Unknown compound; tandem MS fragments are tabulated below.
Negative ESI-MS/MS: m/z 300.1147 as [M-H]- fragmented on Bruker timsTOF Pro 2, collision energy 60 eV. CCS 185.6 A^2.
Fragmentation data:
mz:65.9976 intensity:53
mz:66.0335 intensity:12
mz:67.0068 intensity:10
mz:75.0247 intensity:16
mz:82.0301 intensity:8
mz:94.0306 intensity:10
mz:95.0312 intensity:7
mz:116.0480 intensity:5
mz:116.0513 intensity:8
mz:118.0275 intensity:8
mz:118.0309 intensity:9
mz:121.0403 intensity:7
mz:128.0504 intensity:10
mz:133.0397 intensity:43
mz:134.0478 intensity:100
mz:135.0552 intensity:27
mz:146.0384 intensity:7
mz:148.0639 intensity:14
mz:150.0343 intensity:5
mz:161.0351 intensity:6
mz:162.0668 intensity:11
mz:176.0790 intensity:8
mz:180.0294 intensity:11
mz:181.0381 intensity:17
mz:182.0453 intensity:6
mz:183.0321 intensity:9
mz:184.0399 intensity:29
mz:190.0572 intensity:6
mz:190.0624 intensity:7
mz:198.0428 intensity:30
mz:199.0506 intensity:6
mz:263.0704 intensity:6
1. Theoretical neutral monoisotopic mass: 301.1227
2. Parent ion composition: C16H15FN3O2-
3. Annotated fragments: 162.0668 C8H8N3O-, 135.0552 C7H7N2O-, 134.0478 C7H6N2O-, 133.0397 C7H5N2O-, 128.0504 C9H6N-, 121.0403 C6H5N2O-, 118.0275 C7H4NO-, 95.0312 C6H4F-
4. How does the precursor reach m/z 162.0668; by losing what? C8H7FO
5. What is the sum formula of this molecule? C16H16FN3O2
6. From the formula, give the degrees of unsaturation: 10
7. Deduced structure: c1(C(=O)N(C)Cc2ccccc2F)cc(=O)[nH]c(C2CC2)n1
